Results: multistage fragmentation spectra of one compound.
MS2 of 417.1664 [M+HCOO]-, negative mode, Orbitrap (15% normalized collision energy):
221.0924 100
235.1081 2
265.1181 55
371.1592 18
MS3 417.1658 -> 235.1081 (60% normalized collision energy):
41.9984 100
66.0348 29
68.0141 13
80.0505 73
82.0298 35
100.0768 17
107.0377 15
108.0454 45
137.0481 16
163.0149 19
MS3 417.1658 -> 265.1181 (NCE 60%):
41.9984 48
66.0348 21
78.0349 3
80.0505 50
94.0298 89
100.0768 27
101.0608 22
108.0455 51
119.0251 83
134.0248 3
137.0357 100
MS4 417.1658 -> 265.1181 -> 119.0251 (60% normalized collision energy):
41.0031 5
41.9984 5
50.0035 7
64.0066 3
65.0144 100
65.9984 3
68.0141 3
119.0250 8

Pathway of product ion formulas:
C21H25N2O7- -(C9H10O4)-> C12H15N2O3-
C21H25N2O7- -(C8H8O3)-> C13H17N2O4-
Q: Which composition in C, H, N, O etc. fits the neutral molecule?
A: C20H24N2O5
Q: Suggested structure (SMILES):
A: CC(C)CC(=O)NCCn1cc(C(=O)O)c(=O)cc1C(O)c1ccccc1
